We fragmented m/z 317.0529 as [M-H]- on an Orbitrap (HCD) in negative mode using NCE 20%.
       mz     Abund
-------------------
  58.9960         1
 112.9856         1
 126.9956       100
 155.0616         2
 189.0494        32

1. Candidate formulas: C9H6F4N8O (+0.3 ppm), C10H19FO6S2 (-1.7 ppm), C16H15ClN2OS (+2.6 ppm), C9H14F3N2O5P (+2.9 ppm); 41 CHNOPSFCl formulas within 5 ppm
2. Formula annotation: C16H15ClN2OS
3. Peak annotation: 189.0494 C10H9N2S-, 126.9956 C6H4ClO-
4. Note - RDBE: 10
5. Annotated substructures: thioether; benzene ring; imidazole; aryl chloride
6. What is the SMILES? Clc1ccc(OCCSCc2nc3ccccc3[nH]2)cc1
